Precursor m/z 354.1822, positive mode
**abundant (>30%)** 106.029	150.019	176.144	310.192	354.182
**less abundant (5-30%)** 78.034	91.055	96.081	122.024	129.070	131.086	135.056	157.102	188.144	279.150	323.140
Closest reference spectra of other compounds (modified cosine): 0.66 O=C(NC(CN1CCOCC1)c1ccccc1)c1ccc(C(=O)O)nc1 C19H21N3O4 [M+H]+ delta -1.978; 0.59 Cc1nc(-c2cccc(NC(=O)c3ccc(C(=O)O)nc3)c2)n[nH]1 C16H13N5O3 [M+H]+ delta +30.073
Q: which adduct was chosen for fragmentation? [M+H]+
What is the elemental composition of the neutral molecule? C20H23N3O3
Annotate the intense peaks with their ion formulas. 310.192 C19H24N3O+, 279.150 C18H19N2O+, 188.144 C13H18N+, 176.144 C12H18N+, 150.019 C7H4NO3+, 106.029 C6H4NO+, 91.055 C7H7+, 78.034 C5H4N+
What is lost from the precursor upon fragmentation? CO2 (carbon dioxide) to 310.192
Anyone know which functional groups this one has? carboxylic acid, amide, tertiary amine, benzene ring, pyridine, piperidine
SMILES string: CN1CCCC(CNC(=O)c2ccc(C(=O)O)nc2)C1c1ccccc1
Any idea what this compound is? rac-5-({[(2R,3S)-1-methyl-2-phenylpiperidin-3-yl]methyl}carbamoyl)pyridine-2-carboxylic acid
Instrument: Bruker timsTOF Pro 2
Energy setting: stepped 20/40/60 eV
Collision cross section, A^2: 191.6
